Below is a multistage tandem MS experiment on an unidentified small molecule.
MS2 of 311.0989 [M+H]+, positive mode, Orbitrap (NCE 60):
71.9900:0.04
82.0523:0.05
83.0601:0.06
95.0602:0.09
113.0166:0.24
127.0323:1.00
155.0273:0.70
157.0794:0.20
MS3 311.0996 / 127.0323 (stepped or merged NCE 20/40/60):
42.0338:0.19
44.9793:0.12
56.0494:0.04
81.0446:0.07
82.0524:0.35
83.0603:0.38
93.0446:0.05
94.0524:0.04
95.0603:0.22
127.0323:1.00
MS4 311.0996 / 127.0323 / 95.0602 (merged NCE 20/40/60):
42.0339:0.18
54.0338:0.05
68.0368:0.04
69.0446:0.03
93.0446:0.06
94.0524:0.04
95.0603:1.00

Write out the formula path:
C13H19N4OS2+, minus C8H12N2OS gives C5H7N2S+, minus S gives C5H7N2+
formula	C13H18N4OS2
smiles	Cn1ccnc1SCC(=O)Nc1nc(C(C)(C)C)cs1
name	N-(4-tert-butyl-1,3-thiazol-2-yl)-2-[(1-methyl-1H-imidazol-2-yl)sulfanyl]acetamide
